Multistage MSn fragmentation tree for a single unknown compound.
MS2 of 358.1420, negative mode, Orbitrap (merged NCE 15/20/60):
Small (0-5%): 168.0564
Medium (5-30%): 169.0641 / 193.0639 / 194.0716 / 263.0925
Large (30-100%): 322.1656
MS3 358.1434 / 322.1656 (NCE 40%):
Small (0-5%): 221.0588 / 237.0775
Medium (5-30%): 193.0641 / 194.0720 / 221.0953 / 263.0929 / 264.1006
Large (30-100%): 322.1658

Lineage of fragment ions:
C18H21ClN5O-, minus ClH gives C18H20N5O-
Adduct: [M+Cl]-
Formula: C18H21N5O
Smiles: CC(CN(C)C)NC(=O)c1cccc2[nH]c(-c3ccncc3)nc12
